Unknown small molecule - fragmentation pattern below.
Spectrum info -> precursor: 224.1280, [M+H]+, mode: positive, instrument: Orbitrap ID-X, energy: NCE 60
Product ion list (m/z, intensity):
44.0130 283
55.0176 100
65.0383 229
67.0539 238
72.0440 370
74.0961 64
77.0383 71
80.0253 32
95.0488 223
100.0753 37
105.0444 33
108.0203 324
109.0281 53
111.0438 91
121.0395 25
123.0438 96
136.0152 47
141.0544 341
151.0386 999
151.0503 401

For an [M+H]+ ion, the uncharged species has mass 224.1280 - 1.0073 = 223.1207 Da.
4 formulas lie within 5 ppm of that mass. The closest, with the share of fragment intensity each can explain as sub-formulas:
C10H19F2NS +0.4 ppm, 42%
C12H17NO3 -0.5 ppm, 89%
C7H18ClN5O +3.3 ppm, 28%
C6H18N5O2P +4.1 ppm, 39%
m/z 72.0440 is explained by C12H17NO3 as C3H6NO+; no subformula of C10H19F2NS matches it.
Fragment-based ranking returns C12H17NO3; error = -0.5 ppm, RDBE = 5.
Working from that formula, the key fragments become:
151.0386 C8H7O3+, loss of diethylamine (C4H11N)
123.0438 C7H7O2+, loss of C5H11NO
111.0438 C6H7O2+, loss of C6H11NO
108.0203 C6H4O2+, loss of C6H14NO
95.0488 C6H7O+, loss of C6H11NO2
72.0440 C3H6NO+, loss of C9H12O2
67.0539 C5H7+, loss of C7H11NO3
65.0383 C5H5+, loss of C7H13NO3
55.0176 C3H3O+, loss of C9H15NO2
Fragment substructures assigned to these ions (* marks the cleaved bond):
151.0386 *C(=O)c1ccc(O)c(OC)c1
123.0438 *c1ccc(O)c(OC)c1
111.0438 *Oc1cc(*)ccc1O
108.0203 *Oc1cc(*)ccc1O
We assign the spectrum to Ethamivan, formula C12H17NO3, SMILES CCN(CC)C(=O)c1ccc(O)c(OC)c1.
Is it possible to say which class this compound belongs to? Methoxyphenols
